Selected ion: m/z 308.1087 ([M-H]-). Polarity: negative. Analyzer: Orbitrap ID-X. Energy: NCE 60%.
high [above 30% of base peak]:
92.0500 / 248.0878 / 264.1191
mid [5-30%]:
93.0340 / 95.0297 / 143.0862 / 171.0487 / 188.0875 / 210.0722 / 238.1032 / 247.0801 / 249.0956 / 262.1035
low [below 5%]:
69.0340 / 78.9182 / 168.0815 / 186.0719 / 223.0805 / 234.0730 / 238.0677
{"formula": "C19H16FNO2", "rdbe": "12", "smiles": "CCc1c(O)cc(-c2ccc(F)cc2)n(-c2ccccc2)c1=O"}
